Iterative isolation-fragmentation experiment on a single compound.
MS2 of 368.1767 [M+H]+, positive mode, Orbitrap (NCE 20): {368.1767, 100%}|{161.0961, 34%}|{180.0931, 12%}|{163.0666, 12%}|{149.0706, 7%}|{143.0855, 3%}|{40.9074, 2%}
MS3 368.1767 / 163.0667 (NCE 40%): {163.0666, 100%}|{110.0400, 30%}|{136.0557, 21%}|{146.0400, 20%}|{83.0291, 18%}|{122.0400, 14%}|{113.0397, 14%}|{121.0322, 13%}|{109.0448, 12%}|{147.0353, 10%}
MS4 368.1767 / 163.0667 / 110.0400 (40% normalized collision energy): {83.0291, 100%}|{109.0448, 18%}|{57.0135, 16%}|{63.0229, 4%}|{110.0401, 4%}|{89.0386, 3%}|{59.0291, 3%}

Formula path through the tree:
C21H23FN3O2+, minus C12H15NO2 gives C9H8FN2+, minus C3H3N gives C6H5FN+
{"formula": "C21H22FN3O2", "smiles": "Cn1c(CNC(=O)C2(c3ccccc3)CCOCC2)nc2cc(F)ccc21", "name": "N-[(5-fluoro-1-methyl-1H-1,3-benzodiazol-2-yl)methyl]-4-phenyloxane-4-carboxamide"}
